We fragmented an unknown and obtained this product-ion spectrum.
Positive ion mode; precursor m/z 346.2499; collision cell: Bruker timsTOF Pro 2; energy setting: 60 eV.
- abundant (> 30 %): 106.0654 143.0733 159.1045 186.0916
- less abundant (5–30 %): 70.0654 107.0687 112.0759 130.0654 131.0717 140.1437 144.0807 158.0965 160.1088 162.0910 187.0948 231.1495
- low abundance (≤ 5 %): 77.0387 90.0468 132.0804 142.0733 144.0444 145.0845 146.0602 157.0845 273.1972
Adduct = [M+H]+
Formula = C20H31N3O2
Smiles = CN(C)C(=O)Cc1ccc(NC2CCCN(CC(C)(C)C)C2=O)cc1
